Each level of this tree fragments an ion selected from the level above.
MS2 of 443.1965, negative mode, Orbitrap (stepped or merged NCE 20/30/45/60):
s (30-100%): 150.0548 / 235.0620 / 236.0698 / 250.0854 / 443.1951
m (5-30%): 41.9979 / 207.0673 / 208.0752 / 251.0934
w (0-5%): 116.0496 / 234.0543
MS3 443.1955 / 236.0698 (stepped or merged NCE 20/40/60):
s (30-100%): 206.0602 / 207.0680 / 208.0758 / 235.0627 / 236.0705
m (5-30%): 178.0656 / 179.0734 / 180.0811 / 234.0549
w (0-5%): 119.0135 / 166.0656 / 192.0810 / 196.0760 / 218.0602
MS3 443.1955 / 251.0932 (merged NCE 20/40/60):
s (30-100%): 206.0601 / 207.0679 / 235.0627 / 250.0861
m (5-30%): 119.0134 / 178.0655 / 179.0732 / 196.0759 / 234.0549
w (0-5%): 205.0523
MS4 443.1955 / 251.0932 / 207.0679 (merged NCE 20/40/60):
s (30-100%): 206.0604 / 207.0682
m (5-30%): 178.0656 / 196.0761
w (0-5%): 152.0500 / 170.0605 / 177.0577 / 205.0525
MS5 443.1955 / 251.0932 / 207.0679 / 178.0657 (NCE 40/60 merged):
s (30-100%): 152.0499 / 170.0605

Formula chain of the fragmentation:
C27H27N2O4-, minus C11H14NO2 gives C16H13NO2-, minus C2H4O gives C14H9NO-, minus CHO gives C13H8N-
Adduct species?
[M-H]-
Suggest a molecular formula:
C27H28N2O4
Tentative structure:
CCOc1ccc(C(CNC(=O)c2cccc(OC)c2)c2c[nH]c3ccccc23)cc1OC
